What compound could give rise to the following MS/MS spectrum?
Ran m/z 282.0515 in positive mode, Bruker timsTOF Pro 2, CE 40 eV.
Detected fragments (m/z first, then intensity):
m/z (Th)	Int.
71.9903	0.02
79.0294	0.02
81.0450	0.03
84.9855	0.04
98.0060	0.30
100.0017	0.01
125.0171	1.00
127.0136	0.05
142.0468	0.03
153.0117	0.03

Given [M+H]+, one obtains M = 282.0515 - 1.0073 = 281.0442 Da.
Taking C12H9F2N3OS from the 40 candidates at 10 ppm (+2.8 ppm error, RDBE 9).
With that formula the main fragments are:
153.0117 C6H5N2OS+, loss of C6H5F2N
125.0171 C5H5N2S+, loss of C7H5F2NO
Q: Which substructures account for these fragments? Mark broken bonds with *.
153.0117 *C(=O)CSc1ncccn1
125.0171 *CSc1ncccn1
Structure: S(CC(=O)Nc1ccc(F)c(F)c1)c1ncccn1 (C12H9F2N3OS).
Similar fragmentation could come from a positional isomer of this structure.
